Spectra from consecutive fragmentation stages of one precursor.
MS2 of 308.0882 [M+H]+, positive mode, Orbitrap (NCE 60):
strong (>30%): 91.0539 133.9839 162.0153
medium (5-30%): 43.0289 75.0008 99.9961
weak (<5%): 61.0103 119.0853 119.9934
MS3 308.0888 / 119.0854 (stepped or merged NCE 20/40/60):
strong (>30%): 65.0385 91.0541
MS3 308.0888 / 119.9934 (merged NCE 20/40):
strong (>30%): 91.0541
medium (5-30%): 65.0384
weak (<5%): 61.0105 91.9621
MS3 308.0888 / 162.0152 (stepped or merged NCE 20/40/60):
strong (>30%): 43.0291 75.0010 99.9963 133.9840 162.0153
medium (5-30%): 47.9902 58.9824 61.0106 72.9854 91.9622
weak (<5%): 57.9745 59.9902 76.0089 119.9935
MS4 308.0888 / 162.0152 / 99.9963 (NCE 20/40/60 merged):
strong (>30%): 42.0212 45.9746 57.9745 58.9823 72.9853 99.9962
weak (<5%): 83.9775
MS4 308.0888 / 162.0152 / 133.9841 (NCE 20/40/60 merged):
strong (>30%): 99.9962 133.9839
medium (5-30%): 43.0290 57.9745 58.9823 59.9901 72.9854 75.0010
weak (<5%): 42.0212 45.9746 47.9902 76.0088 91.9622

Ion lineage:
C14H18N3OS2+, minus C5H7N3OS2 gives C9H11+
C14H18N3OS2+, minus C10H10O gives C4H8N3S2+, minus C2H6S gives C2H2N3S+
C14H18N3OS2+, minus C10H10O gives C4H8N3S2+, minus C2H4 gives C2H4N3S2+
1. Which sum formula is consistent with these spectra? C14H17N3OS2
2. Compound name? N-[5-(ethylsulfanyl)-1,3,4-thiadiazol-2-yl]-2-phenylbutanamide
3. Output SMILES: c1cccc(C(CC)C(=O)Nc2nnc(SCC)s2)c1
